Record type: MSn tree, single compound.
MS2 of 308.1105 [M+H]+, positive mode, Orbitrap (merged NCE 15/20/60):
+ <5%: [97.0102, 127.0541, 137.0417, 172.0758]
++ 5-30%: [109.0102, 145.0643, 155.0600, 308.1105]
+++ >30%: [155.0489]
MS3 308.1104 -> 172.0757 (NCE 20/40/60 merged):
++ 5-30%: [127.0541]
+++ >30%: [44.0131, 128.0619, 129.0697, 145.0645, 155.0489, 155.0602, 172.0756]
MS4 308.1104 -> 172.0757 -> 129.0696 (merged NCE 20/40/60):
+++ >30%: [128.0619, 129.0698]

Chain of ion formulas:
C19H18NOS+ -(C8H8S)-> C11H10NO+ -(CHNO)-> C10H9+
Question: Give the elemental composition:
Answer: C19H17NOS
Question: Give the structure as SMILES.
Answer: s1cccc1C1(CNC(=O)c2cccc3ccccc23)CC1
